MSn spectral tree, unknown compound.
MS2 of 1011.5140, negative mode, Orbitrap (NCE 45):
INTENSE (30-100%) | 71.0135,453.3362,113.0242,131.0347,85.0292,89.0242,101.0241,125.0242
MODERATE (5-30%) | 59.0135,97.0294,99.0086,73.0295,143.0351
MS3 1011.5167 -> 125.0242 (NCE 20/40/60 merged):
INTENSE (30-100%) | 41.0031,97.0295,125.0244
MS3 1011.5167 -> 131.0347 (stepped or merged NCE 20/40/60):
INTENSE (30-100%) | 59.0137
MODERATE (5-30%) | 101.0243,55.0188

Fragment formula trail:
C51H79O20- -(C45H74O17)-> C6H5O3-
C51H79O20- -(C46H72O16)-> C5H7O4-
How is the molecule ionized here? [M-H]-. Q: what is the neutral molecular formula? C51H80O20. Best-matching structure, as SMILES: OC(=O)C12CCC(=C)C(C)C1C1=CCC3C4(C)CCC(OC5OC(COC6OCC(O)C(OC7OCC(O)C(O)C7O)C6O)C(OC6OCC(O)C(O)C6O)C(O)C5O)C(C)(C)C4CCC3(C)C1(C)CC2.
